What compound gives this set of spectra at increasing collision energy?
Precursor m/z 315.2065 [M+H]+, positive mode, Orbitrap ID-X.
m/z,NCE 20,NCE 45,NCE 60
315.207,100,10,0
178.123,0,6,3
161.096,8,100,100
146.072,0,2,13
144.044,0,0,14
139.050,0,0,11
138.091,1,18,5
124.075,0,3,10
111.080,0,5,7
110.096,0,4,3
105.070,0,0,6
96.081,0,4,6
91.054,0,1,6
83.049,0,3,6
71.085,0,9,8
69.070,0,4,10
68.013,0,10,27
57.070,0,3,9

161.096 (C11H13O+) becomes the base peak at high energy, while 315.207 (C19H27N2O2+) holds that role at low energy.
- Top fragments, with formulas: 161.096 C11H13O+; 146.072 C10H10O+; 144.044 C9H6NO+; 139.050 C6H7N2O2+; 138.091 C8H12NO+; 69.070 C5H9+; 68.013 C3H2NO+
- Based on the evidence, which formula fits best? C19H26N2O2
- Top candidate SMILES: CC1(C)CC(=O)C=C(NNC(=O)c2ccc(C(C)(C)C)cc2)C1
